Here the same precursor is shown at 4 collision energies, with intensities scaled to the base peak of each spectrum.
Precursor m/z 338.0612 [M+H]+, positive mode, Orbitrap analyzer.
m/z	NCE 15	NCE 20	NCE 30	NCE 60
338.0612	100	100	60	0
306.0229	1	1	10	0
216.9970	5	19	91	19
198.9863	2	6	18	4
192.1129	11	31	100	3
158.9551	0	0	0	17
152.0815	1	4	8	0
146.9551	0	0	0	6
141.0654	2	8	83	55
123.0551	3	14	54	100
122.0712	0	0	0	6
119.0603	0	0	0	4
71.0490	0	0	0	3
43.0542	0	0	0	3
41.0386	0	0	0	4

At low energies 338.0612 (C13H17BrN5O+) dominates the spectrum; 123.0551 (C6H7N2O+) does so at high energies.
Formula: C13H16BrN5O
Proposed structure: Cc1cc(C(=O)N2CC(Cn3cc(Br)cn3)C2)nn1C
